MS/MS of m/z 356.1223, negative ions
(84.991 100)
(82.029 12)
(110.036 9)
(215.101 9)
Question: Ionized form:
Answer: [M-H]-
Question: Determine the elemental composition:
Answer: C16H18F3N3O3
Question: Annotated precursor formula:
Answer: C16H17F3N3O3-
Question: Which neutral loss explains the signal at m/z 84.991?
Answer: C15H17N3O2
Question: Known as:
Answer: N-(5-methyl-1,2-oxazol-3-yl)-2-({[2-(trifluoromethoxy)phenyl]methyl}amino)butanamide
Question: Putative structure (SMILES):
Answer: CCC(NCc1ccccc1OC(F)(F)F)C(=O)Nc1cc(C)on1
Question: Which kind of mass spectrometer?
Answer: Bruker timsTOF Pro 2
Question: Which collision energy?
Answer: 40 eV
Question: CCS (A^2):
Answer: 183.8
